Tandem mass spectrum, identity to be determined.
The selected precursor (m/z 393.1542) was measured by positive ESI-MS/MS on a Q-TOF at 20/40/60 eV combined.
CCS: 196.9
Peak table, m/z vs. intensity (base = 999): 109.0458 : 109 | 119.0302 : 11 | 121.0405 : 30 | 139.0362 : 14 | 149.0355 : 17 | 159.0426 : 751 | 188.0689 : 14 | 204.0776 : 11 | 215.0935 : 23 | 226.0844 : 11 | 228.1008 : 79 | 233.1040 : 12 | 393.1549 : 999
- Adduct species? [M+H]+
- Formula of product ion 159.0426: C8H6F3+
- Neutral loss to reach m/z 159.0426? C11H14N4O2
- Which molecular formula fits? C19H19F3N4O2
- Hydrogen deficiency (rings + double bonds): 11
- Does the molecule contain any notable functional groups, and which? amide, tertiary amine, benzene ring, pyridine, pyrrolidine, trifluoromethyl
- Molecular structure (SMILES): NC(=O)c1ccc(C(=O)NC2CCN(Cc3ccc(C(F)(F)F)cc3)C2)nc1
